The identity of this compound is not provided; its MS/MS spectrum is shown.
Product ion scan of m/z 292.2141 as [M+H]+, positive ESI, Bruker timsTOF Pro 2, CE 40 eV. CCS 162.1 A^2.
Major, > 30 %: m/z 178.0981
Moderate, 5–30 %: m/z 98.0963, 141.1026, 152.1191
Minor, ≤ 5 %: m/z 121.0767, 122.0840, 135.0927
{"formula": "C15H25N5O", "smiles": "CN1CCCC1CNC(=O)NCC1CCn2ccnc2C1"}
